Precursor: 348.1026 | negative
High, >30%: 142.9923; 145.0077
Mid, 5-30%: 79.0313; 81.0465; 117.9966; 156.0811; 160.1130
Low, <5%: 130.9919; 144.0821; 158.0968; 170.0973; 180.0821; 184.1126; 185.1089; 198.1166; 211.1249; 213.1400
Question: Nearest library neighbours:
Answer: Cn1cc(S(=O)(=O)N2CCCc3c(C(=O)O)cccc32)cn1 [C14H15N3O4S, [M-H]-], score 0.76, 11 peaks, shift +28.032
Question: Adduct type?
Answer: [M-H]-
Question: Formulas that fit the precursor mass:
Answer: C16H19N3O4S (+0.7 ppm), C9H25ClN5O3PS (-1.6 ppm), C11H26Cl2N3O3P (+2.8 ppm); 83 CHNOPSFCl formulas within 10 ppm
Question: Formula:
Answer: C16H19N3O4S
Question: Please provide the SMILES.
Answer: Cc1cc(C)c2c(c1)N(S(=O)(=O)c1cnn(CC(=O)O)c1)CCC2
Question: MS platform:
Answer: Bruker timsTOF Pro 2
Question: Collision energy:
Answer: 40 eV
Question: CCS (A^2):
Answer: 176.5
